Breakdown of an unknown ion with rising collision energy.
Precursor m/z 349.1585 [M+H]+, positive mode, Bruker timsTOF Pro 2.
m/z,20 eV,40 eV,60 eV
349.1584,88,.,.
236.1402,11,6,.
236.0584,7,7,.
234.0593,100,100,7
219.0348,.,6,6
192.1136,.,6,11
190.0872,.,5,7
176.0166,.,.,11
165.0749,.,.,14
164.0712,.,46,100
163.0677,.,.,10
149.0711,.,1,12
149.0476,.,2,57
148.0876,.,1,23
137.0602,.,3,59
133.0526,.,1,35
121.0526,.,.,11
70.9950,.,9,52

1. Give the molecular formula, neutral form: C18H24N2O3S
2. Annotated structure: COc1ccc(-c2nc(CN3CC(C)OC(C)C3)cs2)c(OC)c1
